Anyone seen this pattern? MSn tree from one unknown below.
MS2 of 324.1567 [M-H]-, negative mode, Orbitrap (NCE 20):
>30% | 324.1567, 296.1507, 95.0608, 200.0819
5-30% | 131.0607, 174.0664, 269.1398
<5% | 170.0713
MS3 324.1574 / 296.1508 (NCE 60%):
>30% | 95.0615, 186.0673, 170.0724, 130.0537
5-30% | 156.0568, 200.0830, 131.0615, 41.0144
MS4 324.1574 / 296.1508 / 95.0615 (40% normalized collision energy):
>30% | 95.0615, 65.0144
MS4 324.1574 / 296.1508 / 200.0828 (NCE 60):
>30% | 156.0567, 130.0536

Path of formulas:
C16H18N7O-, minus N2 gives C16H18N5O-, minus C11H11N3O gives C5H7N2-
Q: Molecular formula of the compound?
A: C16H19N7O
Q: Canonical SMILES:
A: Cc1cc(C)n(CCNC(=O)c2ccc(C)c(-n3cnnn3)c2)n1
Q: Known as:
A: EiM08-40251
